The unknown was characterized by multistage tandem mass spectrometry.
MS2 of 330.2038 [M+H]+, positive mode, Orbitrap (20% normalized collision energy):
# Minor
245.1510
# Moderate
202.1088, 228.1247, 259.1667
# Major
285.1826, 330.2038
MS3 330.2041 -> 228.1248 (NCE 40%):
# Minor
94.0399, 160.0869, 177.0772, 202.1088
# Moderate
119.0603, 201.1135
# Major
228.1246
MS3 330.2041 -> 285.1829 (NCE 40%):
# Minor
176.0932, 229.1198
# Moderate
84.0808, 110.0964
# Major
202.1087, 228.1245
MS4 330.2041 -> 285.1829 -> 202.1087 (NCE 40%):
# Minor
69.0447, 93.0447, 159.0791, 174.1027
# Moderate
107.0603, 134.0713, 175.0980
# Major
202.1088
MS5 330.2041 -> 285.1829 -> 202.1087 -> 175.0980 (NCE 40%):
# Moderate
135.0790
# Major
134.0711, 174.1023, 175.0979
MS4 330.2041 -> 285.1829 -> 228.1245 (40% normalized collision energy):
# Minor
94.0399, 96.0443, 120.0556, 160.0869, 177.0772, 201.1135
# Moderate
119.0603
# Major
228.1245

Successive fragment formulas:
C16H24N7O+ -(C4H10N2O)-> C12H14N5+
C16H24N7O+ -(CH3NO)-> C15H21N6+ -(C5H9N)-> C10H12N5+ -(CHN)-> C9H11N4+
C16H24N7O+ -(CH3NO)-> C15H21N6+ -(C3H7N)-> C12H14N5+
- Predicted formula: C16H23N7O
- Connectivity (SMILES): Cc1cc(-n2cccn2)nc(N2CCN(C(C)(C)C(N)=O)CC2)n1
